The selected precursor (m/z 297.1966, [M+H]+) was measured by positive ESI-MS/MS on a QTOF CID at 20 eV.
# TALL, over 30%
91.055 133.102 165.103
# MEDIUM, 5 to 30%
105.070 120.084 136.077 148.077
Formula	C19H24N2O
Smiles	CNC(=O)c1ccc(CNC(c2ccccc2)C(C)C)cc1
Name	N-methyl-4-{[(2-methyl-1-phenylpropyl)amino]methyl}benzamide
